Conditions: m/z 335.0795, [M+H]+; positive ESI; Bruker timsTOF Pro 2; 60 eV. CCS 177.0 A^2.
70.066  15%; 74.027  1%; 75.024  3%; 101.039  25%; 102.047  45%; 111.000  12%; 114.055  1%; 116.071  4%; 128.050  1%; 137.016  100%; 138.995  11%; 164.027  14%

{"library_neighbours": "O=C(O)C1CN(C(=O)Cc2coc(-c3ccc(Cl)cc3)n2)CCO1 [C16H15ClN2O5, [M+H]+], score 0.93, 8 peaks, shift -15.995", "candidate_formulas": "C15H15FN4S2 (0.0 ppm), C16H15ClN2O4 (+0.6 ppm), C8H19ClN4O6S (+2.5 ppm); 97 CHNOPSFCl formulas within 10 ppm", "formula": "C16H15ClN2O4", "fragments": "164.027 C9H7ClN+, 116.071 C5H10NO2+, 111.000 C6H4Cl+, 75.024 C6H3+, 70.066 C4H8N+", "diagnostic_ions": "70.066 = pyrrolinium (proline/pyrrolidine immonium)", "smiles": "O=C(O)C1CCCN1C(=O)Cc1coc(-c2ccc(Cl)cc2)n1", "name": "(2R)-1-{2-[2-(4-chlorophenyl)-1,3-oxazol-4-yl]acetyl}pyrrolidine-2-carboxylic acid"}
